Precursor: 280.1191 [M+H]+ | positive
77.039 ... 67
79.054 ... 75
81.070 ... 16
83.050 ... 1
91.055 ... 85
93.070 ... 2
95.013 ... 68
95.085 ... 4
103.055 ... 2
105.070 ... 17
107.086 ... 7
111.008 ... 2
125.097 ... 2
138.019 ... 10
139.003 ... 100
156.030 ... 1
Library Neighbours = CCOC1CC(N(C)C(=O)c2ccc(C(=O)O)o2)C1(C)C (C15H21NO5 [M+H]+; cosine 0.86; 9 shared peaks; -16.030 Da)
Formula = C14H17NO5
Fragments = 139.003 C6H3O4+; 138.019 C6H4NO3+; 105.070 C8H9+; 95.013 C5H3O2+; 91.055 C7H7+; 81.070 C6H9+; 79.054 C6H7+; 77.039 C6H5+
Smiles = o1c(C(=O)O)ccc1C(=O)NC1CCCC2OCCC12
Instrument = Bruker timsTOF Pro 2
Collision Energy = 60 eV
